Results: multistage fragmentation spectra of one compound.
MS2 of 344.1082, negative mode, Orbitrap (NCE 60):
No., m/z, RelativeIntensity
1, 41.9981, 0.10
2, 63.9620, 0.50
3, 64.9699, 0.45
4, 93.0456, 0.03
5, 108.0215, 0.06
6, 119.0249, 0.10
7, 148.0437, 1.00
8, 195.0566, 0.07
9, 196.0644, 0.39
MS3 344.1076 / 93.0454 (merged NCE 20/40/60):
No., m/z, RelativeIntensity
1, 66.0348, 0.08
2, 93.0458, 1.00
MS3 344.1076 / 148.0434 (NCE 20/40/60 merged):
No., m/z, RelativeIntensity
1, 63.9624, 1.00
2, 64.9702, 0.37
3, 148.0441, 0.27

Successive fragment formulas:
C17H18N3O3S-, minus C12H13NO3S gives C5H5N2-
C17H18N3O3S-, minus C12H8N2O gives C5H10NO2S-
Question: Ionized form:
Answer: [M-H]-
Question: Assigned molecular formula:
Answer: C17H19N3O3S
Question: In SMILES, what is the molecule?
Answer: c1c(C(=O)Nc2cccnc2)cccc1S(=O)(=O)N1CCCCC1
Question: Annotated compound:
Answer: 3-(piperidin-1-ylsulfonyl)-N-(pyridin-3-yl)benzamide
